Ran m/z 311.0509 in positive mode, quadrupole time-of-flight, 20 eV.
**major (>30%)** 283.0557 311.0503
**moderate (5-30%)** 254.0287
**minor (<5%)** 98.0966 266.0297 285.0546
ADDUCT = [M+H]+
FORMULA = C12H15BrN4O
FRAGMENTS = 283.0557 C11H16BrN4+, 254.0287 C10H13BrN3+, 98.0966 C6H12N+
SMILES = O=C1CN(c2ncc(Br)cn2)C2CCCCC2N1
